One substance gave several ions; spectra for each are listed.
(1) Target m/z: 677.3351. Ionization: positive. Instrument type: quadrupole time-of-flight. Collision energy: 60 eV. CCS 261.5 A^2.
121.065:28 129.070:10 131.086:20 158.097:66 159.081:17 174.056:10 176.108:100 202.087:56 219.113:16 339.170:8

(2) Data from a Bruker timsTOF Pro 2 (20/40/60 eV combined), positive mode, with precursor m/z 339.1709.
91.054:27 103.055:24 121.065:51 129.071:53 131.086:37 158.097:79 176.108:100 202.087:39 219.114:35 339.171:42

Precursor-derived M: 338.1639 from 677.3351 as [2M+H]+, 338.1636 from 339.1709 as [M+H]+.
Which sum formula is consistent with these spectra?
C20H22N2O3
Determine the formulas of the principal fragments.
from the [2M+H]+ precursor, 202.087 C12H12NO2+; 176.108 C11H14NO+; 158.097 C11H12N+; 131.086 C10H11+; 121.065 C8H9O+
Candidate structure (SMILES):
CC(NC(=O)N1CCC2(C1)OCc1ccccc12)c1cccc(O)c1
